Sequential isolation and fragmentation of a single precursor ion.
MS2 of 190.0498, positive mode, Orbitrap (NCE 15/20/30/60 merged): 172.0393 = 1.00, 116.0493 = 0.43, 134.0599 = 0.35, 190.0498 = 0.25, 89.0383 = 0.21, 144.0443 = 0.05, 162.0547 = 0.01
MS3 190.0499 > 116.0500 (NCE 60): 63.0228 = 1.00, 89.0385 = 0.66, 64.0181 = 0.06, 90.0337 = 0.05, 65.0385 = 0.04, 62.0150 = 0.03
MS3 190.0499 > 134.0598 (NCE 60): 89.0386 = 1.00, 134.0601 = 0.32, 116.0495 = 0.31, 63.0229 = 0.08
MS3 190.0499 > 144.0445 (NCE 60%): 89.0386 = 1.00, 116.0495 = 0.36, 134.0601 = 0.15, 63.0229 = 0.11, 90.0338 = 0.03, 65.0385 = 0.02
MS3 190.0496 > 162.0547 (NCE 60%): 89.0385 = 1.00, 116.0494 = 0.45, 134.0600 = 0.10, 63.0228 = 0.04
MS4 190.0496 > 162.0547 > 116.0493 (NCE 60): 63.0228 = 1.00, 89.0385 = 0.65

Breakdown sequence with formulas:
C10H8NO3+ -(C2H2O3)-> C8H6N+
C10H8NO3+ -(C2O2)-> C8H8NO+
C10H8NO3+ -(CH2O2)-> C9H6NO+
C10H8NO3+ -(CO)-> C9H8NO2+ -(CH2O2)-> C8H6N+
1. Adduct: [M+H]+
2. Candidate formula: C10H7NO3
3. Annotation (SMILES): O=C(O)c1ccc2cccnc2c1O
